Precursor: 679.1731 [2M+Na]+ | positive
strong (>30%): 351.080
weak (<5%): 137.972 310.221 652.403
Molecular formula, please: C14H20N2O3S2. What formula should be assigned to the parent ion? C28H40N4NaO6S4+. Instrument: Bruker timsTOF Pro 2. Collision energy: 20 eV. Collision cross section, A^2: 261.4.
